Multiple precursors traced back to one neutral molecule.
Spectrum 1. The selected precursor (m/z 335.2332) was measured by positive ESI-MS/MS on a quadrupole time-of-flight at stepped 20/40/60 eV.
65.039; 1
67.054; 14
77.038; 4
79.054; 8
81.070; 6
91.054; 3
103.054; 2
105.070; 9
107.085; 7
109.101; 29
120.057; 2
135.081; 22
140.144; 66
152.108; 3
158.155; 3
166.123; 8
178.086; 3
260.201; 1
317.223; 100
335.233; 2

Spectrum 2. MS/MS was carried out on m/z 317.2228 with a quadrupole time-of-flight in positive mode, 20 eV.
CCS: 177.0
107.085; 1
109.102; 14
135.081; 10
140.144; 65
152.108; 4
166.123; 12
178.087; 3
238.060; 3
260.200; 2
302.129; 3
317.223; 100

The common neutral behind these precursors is 334.2259 from 335.2332 as [M+H]+; 334.2261 from 317.2228 as [M+H-H2O]+.
formula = C19H30N2O3
fragments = from the [M+H]+ precursor, 317.223 C19H29N2O2+, 140.144 C9H18N+, 135.081 C9H11O+, 109.101 C8H13+, 67.054 C5H7+
smiles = COc1ccccc1CCNC(=O)N(C)CC1(O)CCCCCC1
